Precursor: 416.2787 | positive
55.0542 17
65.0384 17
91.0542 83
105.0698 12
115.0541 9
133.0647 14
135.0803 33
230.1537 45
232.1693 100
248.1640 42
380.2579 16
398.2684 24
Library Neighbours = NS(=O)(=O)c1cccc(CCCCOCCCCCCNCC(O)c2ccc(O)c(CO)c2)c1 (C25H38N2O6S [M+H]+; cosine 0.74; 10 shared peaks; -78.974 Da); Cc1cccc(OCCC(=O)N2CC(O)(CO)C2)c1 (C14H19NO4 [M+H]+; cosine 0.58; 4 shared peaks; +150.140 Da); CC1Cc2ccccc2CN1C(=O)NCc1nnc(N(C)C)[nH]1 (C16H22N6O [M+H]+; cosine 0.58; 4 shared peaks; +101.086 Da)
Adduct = [M+H]+
Candidate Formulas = C26H38FNS (+1.3 ppm), C25H37NO4 (-2.0 ppm), C21H33N7O2 (+4.5 ppm), C17H38FN3O7 (+4.9 ppm); 19 CHNOPSFCl formulas within 5 ppm
Formula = C25H37NO4
Class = Benzene and substituted derivatives / Benzyl alcohols
Name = salmeterol
Smiles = Oc1ccc(C(O)CNCCCCCCOCCCCc2ccccc2)cc1CO
Instrument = Orbitrap ID-X, MSn scans merged into one pseudo-MS2
Collision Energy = stepped or merged NCE 20/30/40/60
